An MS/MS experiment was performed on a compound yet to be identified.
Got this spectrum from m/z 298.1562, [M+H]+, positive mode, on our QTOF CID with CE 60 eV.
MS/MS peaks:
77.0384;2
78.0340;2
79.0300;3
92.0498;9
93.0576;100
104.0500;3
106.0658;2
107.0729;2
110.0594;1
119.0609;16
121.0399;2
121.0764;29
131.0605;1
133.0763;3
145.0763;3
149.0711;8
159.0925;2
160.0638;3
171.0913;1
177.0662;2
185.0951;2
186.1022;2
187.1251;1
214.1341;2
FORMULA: C17H19N3O2
GROUPS: amide; pyridine; pyrrolidine
SMILES: Cc1cc(-c2nc(C(=O)N3CCCC34CCC4)co2)ccn1
NAME: 5-[2-(2-methylpyridin-4-yl)-1,3-oxazole-4-carbonyl]-5-azaspiro[3.4]octane
